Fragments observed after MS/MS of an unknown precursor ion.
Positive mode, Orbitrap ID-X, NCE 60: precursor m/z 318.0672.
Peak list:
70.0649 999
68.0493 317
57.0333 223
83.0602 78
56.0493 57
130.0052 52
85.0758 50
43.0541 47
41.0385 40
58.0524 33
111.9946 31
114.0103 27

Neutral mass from [M+H]+: 318.0672 - 1.0073 = 317.0599 Da.
Taking C12H16ClN3O3S from the 34 candidates at 5 ppm (-0.5 ppm error, RDBE 6).
Main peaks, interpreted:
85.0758 C4H9N2+, loss of C8H8ClNO3S
83.0602 C4H7N2+, loss of C8H10ClNO3S
70.0649 C4H8N+, loss of C8H9ClN2O3S; pyrrolinium (proline/pyrrolidine immonium)
68.0493 C4H6N+, loss of C8H11ClN2O3S
57.0333 C3H5O+, loss of C9H12ClN3O2S
56.0493 C3H6N+, loss of C9H11ClN2O3S
43.0541 C3H7+, loss of C9H10ClN3O3S
Q: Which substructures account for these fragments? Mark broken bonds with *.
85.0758 *NC1CCN(*)C1
83.0602 *NC1CCN(*)C1
70.0649 *C1CCN(*)C1
68.0493 *C1CCN(*)C1
The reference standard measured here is 5-chloro-N-(1-propanoylpyrrolidin-3-yl)pyridine-3-sulfonamide, C12H16ClN3O3S, CCC(=O)N1CCC(NS(=O)(=O)c2cncc(Cl)c2)C1.
